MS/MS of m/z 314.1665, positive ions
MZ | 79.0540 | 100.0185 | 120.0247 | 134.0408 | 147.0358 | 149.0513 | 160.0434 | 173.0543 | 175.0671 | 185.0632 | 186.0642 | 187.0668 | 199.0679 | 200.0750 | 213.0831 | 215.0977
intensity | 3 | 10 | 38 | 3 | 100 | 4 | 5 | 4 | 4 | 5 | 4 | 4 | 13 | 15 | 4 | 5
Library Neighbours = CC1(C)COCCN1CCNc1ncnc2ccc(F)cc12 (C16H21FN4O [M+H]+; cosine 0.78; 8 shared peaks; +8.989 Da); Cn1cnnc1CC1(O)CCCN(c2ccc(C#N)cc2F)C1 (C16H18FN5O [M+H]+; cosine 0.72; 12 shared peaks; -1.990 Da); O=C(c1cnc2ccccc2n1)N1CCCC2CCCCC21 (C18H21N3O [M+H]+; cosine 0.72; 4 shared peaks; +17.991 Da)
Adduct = [M+H]+
Candidate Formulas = C10H22ClF2N7 (-0.3 ppm), C18H20FN3O (+0.6 ppm), C8H18F3N9O (+1.9 ppm), C16H25FNO2P (-4.7 ppm), C13H23N5O2S (+6.3 ppm); 28 CHNOPSFCl formulas within 10 ppm
Formula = C18H20FN3O
Precursor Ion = C18H21FN3O+
Fragments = 215.0977 C13H12FN2+, 200.0750 C12H9FN2+, 199.0679 C12H8FN2+, 185.0632 C12H8FN+, 160.0434 C9H5FN2+, 147.0358 C8H4FN2+, 120.0247 C7H3FN+, 100.0185 C7H2N+
Smiles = c1(C#N)cc(F)ccc1N1CCC2C(CCC(=O)N2C2CC2)C1
Instrument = Bruker timsTOF Pro 2
Collision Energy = 60 eV
Ccs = 166.6
